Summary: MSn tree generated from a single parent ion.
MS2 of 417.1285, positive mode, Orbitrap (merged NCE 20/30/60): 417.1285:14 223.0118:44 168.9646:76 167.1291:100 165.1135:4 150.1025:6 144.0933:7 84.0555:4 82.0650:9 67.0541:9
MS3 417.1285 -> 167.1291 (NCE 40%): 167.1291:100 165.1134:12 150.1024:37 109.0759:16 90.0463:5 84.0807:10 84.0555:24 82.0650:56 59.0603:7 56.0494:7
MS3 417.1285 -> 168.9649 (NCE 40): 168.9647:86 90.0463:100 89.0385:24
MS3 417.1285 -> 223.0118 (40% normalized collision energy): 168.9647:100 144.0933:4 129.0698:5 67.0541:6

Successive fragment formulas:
C20H26BrN4O+ -(C12H11BrO)-> C8H15N4+
C20H26BrN4O+ -(C13H20N4O)-> C7H6Br+
C20H26BrN4O+ -(C9H14N4O)-> C11H12Br+
adduct	[M+H]+
formula	C20H25BrN4O
smiles	Cn1cnnc1C1CCN(C(=O)C2(c3cccc(Br)c3)CCCC2)CC1
